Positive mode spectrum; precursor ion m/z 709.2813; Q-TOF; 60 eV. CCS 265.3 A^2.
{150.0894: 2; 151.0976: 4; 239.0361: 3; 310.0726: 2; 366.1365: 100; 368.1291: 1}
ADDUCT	[2M+Na]+
FORMULA	C16H25NO5S
PRECURSOR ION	C32H50N2NaO10S2+
SMILES	C(=O)(NC(C)(C)C)C(C)S(=O)(=O)c1cc(OC)c(OC)cc1C
